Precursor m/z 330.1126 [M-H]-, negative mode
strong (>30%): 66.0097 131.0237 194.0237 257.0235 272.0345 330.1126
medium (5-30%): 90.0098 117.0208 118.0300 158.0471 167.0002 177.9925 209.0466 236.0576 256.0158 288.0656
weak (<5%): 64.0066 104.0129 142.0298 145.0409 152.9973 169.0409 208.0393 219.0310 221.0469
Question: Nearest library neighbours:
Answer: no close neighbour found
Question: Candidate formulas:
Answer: C16H18ClN5O (-0.3 ppm), C19H19F2NS (-2.3 ppm), C13H18F5NO3 (-2.4 ppm), C11H18ClF4N5 (+3.6 ppm), C12H24F2NO3PS (+4.9 ppm); 30 CHNOPSFCl formulas within 5 ppm
Question: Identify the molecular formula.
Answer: C16H18ClN5O
Question: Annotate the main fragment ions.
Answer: 272.0345 C12H7ClN5O-; 257.0235 C12H6ClN4O-; 194.0237 C7H5ClN5-; 177.9925 C6HClN5-; 131.0237 C5HN5-
Question: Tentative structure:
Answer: COc1ccc(CNc2nc(Cl)nc3c2ncn3C(C)C)cc1
Question: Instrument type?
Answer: Orbitrap ID-X, MSn scans merged into one pseudo-MS2
Question: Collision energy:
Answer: merged NCE 20/40/45/60
